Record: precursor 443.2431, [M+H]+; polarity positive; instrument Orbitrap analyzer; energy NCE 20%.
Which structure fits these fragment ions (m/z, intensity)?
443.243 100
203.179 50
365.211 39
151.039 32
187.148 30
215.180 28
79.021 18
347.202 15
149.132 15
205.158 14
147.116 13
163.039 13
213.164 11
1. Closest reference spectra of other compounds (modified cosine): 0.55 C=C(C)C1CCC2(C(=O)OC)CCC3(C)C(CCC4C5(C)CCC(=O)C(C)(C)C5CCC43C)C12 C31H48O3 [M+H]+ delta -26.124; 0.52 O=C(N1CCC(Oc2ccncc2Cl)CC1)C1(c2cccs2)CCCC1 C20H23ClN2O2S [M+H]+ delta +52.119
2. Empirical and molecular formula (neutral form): C26H34O6
3. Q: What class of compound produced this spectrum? Steroids and steroid derivatives / Steroid lactones
4. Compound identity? Cinobufagin
5. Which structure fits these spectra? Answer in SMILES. CC(=O)OC1C(c2ccc(=O)oc2)C2(C)CCC3C(CCC4CC(O)CCC43C)C23OC13
6. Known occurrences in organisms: Bufo bufo, Bufo gargarizans
